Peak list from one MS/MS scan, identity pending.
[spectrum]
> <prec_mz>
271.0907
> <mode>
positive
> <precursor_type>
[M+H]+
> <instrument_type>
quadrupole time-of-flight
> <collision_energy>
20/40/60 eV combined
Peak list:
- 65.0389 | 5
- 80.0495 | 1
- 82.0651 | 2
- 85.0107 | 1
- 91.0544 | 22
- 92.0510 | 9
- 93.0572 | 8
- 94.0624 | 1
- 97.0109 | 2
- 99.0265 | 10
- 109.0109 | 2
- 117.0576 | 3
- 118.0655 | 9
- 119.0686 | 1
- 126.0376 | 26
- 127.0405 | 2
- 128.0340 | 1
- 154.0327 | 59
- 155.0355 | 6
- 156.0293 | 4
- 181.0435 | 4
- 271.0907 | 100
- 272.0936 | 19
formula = C15H14N2OS
name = 5,6-dimethyl-4-(2-methylphenoxy)thieno[2,3-d]pyrimidine
smiles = c1cccc(C)c1Oc1ncnc2sc(C)c(C)c12
